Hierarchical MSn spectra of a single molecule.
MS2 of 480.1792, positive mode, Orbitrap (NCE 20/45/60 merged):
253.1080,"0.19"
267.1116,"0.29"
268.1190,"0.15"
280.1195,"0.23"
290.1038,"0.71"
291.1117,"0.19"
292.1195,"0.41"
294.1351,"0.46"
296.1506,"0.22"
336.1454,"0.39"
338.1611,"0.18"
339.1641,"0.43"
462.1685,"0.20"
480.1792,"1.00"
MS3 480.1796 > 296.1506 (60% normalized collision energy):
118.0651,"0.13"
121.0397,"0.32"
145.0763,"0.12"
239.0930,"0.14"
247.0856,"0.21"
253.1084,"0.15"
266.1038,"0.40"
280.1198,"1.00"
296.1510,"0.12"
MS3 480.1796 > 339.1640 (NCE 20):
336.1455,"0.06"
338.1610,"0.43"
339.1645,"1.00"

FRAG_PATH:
C25H27ClN5O3+ -(C9H9ClO2)-> C16H18N5O+
Question: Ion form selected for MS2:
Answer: [M+H]+
Question: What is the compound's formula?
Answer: C25H26ClN5O3
Question: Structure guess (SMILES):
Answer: Cc1cc(N2CCOCC2)cc2[nH]c(-c3c(NCC(O)c4cccc(Cl)c4)cc[nH]c3=O)nc12
